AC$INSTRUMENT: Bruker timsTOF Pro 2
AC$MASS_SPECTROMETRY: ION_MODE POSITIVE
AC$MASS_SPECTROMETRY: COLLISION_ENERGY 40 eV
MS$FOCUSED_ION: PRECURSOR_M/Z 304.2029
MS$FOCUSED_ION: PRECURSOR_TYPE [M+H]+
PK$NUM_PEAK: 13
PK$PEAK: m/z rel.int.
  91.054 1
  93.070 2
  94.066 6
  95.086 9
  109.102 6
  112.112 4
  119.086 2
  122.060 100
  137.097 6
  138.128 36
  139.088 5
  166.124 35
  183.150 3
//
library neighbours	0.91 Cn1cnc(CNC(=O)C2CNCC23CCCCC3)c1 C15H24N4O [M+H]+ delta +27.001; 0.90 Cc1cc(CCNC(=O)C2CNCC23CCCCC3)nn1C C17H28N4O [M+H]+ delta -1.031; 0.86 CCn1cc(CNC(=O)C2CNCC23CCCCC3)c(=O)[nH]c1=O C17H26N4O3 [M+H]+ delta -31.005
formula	C17H25N3O2
smiles	Cc1c[nH]c(=O)c(CNC(=O)C2CNCC23CCCCC3)c1
name	N-[(5-methyl-2-oxo-1,2-dihydropyridin-3-yl)methyl]-2-azaspiro[4.5]decane-4-carboxamide
